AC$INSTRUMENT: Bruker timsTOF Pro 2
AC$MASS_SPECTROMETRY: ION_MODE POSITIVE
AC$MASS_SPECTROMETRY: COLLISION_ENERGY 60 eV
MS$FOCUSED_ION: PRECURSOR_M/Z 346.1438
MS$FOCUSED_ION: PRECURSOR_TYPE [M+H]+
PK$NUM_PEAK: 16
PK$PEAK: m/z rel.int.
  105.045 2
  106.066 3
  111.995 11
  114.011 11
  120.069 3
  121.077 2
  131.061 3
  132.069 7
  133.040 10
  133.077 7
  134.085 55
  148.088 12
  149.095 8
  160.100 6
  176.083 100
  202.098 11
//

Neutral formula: C17H20ClN5O
Ring/double-bond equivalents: 10
Structural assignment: C1CN(C)CCN1c1cc(CNC(=O)c2ncccc2Cl)ccn1
